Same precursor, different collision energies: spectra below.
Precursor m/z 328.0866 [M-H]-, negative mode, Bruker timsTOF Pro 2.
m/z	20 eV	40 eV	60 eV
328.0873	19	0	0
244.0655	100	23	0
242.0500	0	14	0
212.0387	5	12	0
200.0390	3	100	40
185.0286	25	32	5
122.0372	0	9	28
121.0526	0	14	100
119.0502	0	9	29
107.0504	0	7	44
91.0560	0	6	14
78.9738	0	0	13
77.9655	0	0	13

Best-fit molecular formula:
C14H19NO6S
Give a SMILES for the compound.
COc1ccc(C)cc1S(=O)(=O)N1CCOC(CC(=O)O)C1
